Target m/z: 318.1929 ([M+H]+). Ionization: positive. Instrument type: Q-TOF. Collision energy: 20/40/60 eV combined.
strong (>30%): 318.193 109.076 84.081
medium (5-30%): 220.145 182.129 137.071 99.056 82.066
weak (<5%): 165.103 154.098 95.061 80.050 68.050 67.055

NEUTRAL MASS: 317.1852
PRECURSOR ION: C16H24N5O2+
FRAGMENTS: 220.145 C12H18N3O+, 182.129 C9H16N3O+, 154.098 C7H12N3O+, 137.071 C7H9N2O+, 109.076 C6H9N2+, 99.056 C4H7N2O+, 84.081 C5H10N+, 82.066 C5H8N+
FORMULA: C16H23N5O2
RDBE: 8
GROUPS: amide; pyrazole
SMILES: Cc1c(CC(=O)NC2CCCC2Oc2cnn(C)c2)cnn1C
